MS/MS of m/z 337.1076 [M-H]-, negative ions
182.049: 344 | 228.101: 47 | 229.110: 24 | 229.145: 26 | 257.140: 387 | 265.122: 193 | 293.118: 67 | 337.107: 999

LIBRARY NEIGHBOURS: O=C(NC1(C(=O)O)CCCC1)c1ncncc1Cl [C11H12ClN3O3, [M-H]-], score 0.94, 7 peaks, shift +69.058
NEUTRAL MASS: 338.1146
FORMULA: C15H19ClN4O3
FRAGMENTS: 293.118 C14H18ClN4O-, 265.122 C13H18ClN4-, 257.140 C14H17N4O-, 182.049 C8H9ClN3-
NEUTRAL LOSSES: CO2 (carbon dioxide) to 293.118
SMILES: O=C(NC1(C(=O)O)CCCC1)c1nc(N2CCCC2)ncc1Cl
INSTRUMENT: Bruker timsTOF Pro 2
COLLISION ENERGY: stepped 20/40/60 eV
CCS: 186.3
